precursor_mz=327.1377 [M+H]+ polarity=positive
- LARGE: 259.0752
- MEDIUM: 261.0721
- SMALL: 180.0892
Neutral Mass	326.1300
Candidate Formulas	C15H22N2O4S (+1.2 ppm), C17H23ClO4 (+5.9 ppm), C13H25ClFN2O2P (-6.7 ppm); 53 CHNOPSFCl formulas within 10 ppm
Formula	C15H22N2O4S
Groups	amide, sulfone, pyridine
Smiles	O(c1cc(CNC(=O)C(C)S(C)(=O)=O)ccn1)C1CCCC1
Instrument	Bruker timsTOF Pro 2
Collision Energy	20 eV
Ccs	174.6
